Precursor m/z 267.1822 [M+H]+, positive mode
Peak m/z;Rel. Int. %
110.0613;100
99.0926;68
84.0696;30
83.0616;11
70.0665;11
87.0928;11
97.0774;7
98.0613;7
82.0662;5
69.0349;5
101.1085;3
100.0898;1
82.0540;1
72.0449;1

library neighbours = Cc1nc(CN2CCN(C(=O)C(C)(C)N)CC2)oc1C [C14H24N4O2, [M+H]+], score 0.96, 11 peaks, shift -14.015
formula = C13H22N4O2
precursor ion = C13H23N4O2+
smiles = CNCC(=O)N1CCN(Cc2nc(C)c(C)o2)CC1
instrument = Bruker timsTOF Pro 2
collision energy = 60 eV
ccs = 158.6
